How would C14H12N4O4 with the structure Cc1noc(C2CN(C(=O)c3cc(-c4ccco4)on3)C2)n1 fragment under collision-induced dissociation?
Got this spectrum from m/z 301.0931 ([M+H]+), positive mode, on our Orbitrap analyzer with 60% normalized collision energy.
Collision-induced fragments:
high: 55.0176 [C3H3O+], 111.0549 [C5H7N2O+]. mid: 69.0444 [C3H5N2+], 82.0285 [C4H4NO+], 95.0122, 97.0392 [C4H5N2O+], 110.0596 [C6H8NO+], 180.0286.
